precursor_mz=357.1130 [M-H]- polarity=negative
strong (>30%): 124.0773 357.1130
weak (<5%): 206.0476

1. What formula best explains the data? C18H19ClN4O2
2. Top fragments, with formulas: 206.0476 C10H9ClN3-, 124.0773 C7H10NO-
3. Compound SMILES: Cc1cn(-c2ccccc2Cl)nc1NC(=O)N(C)C(C)c1ccco1
4. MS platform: Bruker timsTOF Pro 2
5. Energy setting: 20 eV
6. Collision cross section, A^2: 193.7
